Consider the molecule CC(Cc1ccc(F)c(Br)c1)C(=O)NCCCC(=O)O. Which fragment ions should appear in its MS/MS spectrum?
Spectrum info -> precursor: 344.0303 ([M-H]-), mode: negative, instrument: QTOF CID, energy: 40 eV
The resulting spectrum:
78.9199 (100, Br-), 84.0457 (7, C4H6NO-), 102.0565 (30, C4H8NO2-), 160.0572 (2, C10H7FN-), 176.0525 (3, C10H7FNO-), 178.0682 (49, C10H9FNO-)
CCS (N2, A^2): 170.8
